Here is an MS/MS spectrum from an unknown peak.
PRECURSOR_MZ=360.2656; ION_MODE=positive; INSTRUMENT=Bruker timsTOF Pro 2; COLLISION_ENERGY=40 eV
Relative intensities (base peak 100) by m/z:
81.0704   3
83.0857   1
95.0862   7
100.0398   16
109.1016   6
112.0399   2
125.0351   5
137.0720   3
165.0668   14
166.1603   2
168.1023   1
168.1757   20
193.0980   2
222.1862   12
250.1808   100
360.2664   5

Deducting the [M+H]+ adduct from the precursor gives 360.2656 - 1.0073 = 359.2583 Da.
Accurate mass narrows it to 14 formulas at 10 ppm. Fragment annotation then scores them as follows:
C21H33N3O2 +2.9 ppm, 100%
C11H31F2N9O2 +4.0 ppm, 57%
C16H34ClN7 +5.3 ppm, 74%
C14H30FN9O +7.2 ppm, 79%
For C21H33N3O2, m/z 165.0668 corresponds to C8H9N2O2+; C14H30FN9O offers no such fragment.
C21H33N3O2 explains the most fragment signal, so it is taken as the formula (+2.9 ppm, 7 rings plus double bonds).
MS2 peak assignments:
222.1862 C14H24NO+, loss of C7H10N2O
168.1757 C11H22N+, loss of C10H12N2O2
165.0668 C8H9N2O2+, loss of C13H25N
109.1016 C8H13+, loss of C13H21N3O2
95.0862 C7H11+, loss of C14H23N3O2
Bond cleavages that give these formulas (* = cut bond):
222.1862 *CCC(=O)N1CCCC2(CCCCC2)CC1
168.1757 *N1CCCC2(CCCCC2)CC1
Match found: C21H33N3O2 / O=C(CCc1nc(C2CCCC2)no1)N1CCCC2(CCCCC2)CC1
